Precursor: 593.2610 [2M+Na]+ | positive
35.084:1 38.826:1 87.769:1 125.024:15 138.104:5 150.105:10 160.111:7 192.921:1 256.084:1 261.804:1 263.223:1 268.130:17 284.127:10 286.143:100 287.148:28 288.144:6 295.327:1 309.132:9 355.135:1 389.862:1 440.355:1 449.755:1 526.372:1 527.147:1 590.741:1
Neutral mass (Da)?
285.1365
What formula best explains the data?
C17H19NO3
Which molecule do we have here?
3-[(4-phenylpiperidin-1-yl)methyl]furan-2-carboxylic acid
Structure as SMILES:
O=C(O)c1occc1CN1CCC(c2ccccc2)CC1
Instrument:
Bruker timsTOF Pro 2
Energy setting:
60 eV
Collision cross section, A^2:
291.0
